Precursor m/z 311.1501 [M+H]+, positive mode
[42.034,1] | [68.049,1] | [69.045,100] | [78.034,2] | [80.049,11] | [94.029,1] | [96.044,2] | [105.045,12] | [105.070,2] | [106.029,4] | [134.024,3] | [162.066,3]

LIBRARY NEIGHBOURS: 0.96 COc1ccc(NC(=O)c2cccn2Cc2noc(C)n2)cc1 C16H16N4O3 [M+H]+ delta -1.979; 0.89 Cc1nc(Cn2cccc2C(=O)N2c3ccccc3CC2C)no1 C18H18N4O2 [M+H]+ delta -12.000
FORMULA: C17H18N4O2
SMILES: Cc1cc(C)cc(NC(=O)c2cccn2Cc2noc(C)n2)c1
INSTRUMENT: Orbitrap ID-X
COLLISION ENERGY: NCE 60
